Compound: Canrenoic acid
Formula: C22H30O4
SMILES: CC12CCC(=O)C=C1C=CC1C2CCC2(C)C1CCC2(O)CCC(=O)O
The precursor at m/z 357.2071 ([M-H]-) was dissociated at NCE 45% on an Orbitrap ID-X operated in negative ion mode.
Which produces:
71.0500, 999 "C4H7O-" / 73.0293, 21 "C3H5O2-" / 123.0814, 24 "C8H11O-" / 145.0658, 182 "C10H9O-" / 173.0969, 85 "C12H13O-" / 229.1593, 134 "C16H21O-" / 241.1593, 76 "C17H21O-" / 279.1750, 33 "C20H23O-" / 283.1698, 32 "C19H23O2-" / 295.2060, 41 "C21H27O-" / 297.1854, 44 "C20H25O2-" / 313.2167, 997 "C21H29O2-" / 339.1959, 300 "C22H27O3-" / 357.2061, 141 "C22H29O4-"
